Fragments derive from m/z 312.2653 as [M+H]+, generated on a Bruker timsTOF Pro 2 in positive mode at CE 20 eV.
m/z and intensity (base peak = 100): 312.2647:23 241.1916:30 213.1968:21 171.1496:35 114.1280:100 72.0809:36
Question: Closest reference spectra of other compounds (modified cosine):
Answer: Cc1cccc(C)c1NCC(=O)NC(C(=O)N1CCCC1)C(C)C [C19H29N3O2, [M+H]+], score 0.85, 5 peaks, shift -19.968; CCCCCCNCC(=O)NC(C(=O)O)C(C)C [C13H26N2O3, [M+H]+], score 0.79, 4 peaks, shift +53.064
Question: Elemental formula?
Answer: C17H33N3O2
Question: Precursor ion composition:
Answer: C17H34N3O2+
Question: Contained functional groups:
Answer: amide, secondary amine, pyrrolidine
Question: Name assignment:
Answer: 4,4-dimethyl-N-[(2S)-3-methyl-1-oxo-1-(pyrrolidin-1-yl)butan-2-yl]-2-(methylamino)pentanamide
Question: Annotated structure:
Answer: CNC(CC(C)(C)C)C(=O)NC(C(=O)N1CCCC1)C(C)C
